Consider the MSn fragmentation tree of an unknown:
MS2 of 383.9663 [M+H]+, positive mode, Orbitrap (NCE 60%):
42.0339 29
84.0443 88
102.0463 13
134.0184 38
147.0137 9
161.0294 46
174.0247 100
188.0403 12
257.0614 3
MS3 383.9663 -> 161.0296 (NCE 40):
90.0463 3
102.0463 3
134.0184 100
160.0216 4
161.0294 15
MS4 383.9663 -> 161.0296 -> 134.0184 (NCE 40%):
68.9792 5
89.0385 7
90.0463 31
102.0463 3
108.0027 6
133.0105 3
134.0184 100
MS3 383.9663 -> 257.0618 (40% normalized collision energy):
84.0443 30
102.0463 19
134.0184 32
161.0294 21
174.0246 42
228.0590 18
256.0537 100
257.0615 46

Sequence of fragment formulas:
C13H11IN3OS+ -(C4H4IN2O)-> C9H7NS+ -(CHN)-> C8H6S+
C13H11IN3OS+ -(I)-> C13H11N3OS+
{"formula": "C13H10IN3OS", "class": "Organoheterocyclic compounds > Azoles > Thiazoles", "smiles": "CC1=NN(c2nc(-c3ccc(I)cc3)cs2)C(=O)C1"}
